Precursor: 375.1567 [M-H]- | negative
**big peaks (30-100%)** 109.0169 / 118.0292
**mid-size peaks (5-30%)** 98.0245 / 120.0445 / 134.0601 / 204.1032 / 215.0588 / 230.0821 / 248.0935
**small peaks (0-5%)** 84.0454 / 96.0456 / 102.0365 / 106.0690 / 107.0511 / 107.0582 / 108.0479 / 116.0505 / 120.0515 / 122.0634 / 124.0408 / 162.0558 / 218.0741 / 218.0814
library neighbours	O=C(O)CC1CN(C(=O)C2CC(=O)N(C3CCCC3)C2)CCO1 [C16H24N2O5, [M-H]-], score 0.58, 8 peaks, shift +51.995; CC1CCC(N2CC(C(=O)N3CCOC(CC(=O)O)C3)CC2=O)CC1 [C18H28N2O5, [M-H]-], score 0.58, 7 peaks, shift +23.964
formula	C19H24N2O6
fragments	230.0821 C13H12NO3-; 215.0588 C12H9NO3-; 204.1032 C12H14NO2-; 120.0445 C7H6NO-; 118.0292 C7H4NO-; 116.0505 C8H6N-; 109.0169 C5H3NO2-; 98.0245 C4H4NO2-
smiles	COc1ccc(CN2CC(C(=O)N3CCOC(CC(=O)O)C3)CC2=O)cc1
name	2-(4-{1-[(4-methoxyphenyl)methyl]-5-oxopyrrolidine-3-carbonyl}morpholin-2-yl)acetic acid
instrument	Bruker timsTOF Pro 2
collision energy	60 eV
ccs	186.1
